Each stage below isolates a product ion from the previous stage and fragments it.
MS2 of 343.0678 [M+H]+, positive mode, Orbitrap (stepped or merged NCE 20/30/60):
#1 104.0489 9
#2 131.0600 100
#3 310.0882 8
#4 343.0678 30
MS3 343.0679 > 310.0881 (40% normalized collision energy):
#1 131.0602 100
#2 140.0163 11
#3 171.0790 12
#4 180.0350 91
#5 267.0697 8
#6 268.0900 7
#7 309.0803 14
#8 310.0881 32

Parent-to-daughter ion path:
C16H15N4OS2+ -(HS)-> C16H14N4OS+
formula: C16H14N4OS2
smiles: n1c(SCc2nc3ccccc3[nH]2)n(C)c(=O)c2cc(C)sc12
